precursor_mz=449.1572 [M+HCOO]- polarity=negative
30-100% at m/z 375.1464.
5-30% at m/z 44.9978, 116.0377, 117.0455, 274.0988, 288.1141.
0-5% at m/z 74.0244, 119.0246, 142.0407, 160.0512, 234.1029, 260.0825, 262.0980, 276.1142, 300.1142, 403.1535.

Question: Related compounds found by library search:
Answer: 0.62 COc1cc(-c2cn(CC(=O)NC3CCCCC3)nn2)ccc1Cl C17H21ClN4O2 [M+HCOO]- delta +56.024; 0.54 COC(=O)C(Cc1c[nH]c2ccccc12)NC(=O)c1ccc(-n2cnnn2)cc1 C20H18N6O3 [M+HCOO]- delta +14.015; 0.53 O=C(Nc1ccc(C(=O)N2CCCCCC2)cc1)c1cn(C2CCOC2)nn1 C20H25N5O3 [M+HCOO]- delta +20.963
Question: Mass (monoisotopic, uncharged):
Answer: 404.1597
Question: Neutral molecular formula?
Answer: C21H20N6O3
Question: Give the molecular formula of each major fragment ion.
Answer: 375.1464 C21H19N4O3-
Question: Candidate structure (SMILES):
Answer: O=C1COCC(CC2CN(C(=O)c3cccc(-n4cnnn4)c3)c3ccccc32)N1
Question: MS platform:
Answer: Orbitrap ID-X
Question: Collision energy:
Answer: merged NCE 15/20/60
